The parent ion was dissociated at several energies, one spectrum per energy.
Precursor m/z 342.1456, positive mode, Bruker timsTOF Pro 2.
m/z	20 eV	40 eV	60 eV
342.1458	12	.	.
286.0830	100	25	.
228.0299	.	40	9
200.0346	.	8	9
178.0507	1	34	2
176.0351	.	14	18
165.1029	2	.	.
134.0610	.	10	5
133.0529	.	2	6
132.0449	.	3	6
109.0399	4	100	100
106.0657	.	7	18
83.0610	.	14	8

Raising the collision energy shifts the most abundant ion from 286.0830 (C14H12N3O4+) to 109.0399 (C5H5N2O+).
ADDUCT: [M+H]+
FRAGMENTS: 286.0830 C14H12N3O4+, 178.0507 C9H8NO3+, 176.0351 C9H6NO3+, 134.0610 C8H8NO+, 109.0399 C5H5N2O+, 106.0657 C7H8N+, 83.0610 C4H7N2+
FORMULA: C18H19N3O4
SMILES: Cc1c(C(=O)Nc2ccc3oc(C(=O)O)cc3c2)cnn1C(C)(C)C
